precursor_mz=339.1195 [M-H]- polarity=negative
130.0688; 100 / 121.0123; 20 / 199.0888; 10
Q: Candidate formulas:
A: C16H24N2O2S2 (-3.4 ppm), C11H24N4O4S2 (+8.5 ppm), C15H29ClO2S2 (-8.7 ppm), C14H21N4O4P (-9.6 ppm); 68 CHNOPSFCl formulas within 10 ppm
Q: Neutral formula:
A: C16H24N2O2S2
Q: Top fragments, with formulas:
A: 130.0688 C6H12NS-; 121.0123 C7H5S-
Q: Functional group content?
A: urea, thioether, benzene ring
Q: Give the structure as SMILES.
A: C(c1ccccc1)S(=O)CCNC(=O)N1CCSC(C)(C)C1
Q: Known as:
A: 2,2-dimethyl-N-(2-phenylmethanesulfinylethyl)thiomorpholine-4-carboxamide
Q: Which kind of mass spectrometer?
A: Bruker timsTOF Pro 2
Q: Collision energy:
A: 40 eV
Q: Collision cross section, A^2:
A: 182.1
